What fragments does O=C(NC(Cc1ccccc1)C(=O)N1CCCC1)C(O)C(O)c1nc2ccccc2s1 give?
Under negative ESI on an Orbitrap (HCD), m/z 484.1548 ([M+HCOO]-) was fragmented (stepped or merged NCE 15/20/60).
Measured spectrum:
134.0064; 100 / 164.0168; 41 / 273.1241; 34 / 438.1505; 16
